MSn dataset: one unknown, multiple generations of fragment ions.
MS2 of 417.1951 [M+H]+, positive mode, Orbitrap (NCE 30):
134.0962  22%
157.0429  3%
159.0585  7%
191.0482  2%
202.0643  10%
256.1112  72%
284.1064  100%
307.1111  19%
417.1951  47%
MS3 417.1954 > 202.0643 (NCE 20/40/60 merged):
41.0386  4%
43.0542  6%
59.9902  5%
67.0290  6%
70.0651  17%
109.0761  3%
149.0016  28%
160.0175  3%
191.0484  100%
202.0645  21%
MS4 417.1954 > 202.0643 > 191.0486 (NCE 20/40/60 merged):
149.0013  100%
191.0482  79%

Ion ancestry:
C21H29N4O3S+ -(C14H17NO)-> C7H12N3O2S+
Q: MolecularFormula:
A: C21H28N4O3S
Q: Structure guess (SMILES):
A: CC(C)n1cnc(S(=O)(=O)N2CCC(C(=O)N3CCc4ccccc4C3)CC2)c1
Q: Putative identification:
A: 2-(1-{[1-(PROPAN-2-YL)-1H-IMIDAZOL-4-YL]SULFONYL}PIPERIDINE-4-CARBONYL)-1,2,3,4-TETRAHYDROISOQUINOLINE
